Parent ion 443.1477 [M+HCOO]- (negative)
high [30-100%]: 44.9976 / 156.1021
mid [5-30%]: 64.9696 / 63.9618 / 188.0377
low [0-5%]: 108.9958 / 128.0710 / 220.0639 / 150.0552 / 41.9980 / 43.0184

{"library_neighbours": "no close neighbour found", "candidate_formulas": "C17H19ClN10 (+3.1 ppm), C21H23ClN4O2 (-3.7 ppm), C18H26N2O6S (-4.2 ppm), C21H22N2O6 (+4.3 ppm); 72 CHNOPSFCl formulas within 5 ppm", "formula": "C18H26N2O6S", "precursor_ion": "C19H27N2O8S-", "fragments": "156.1021 C8H14NO2-, 64.9696 HO2S-, 44.9976 CHO2-", "smiles": "CCOC(=O)C1CCN(S(=O)(=O)CCNC(=O)c2ccc(OC)cc2)CC1", "instrument": "Orbitrap ID-X", "collision_energy": "NCE 60"}
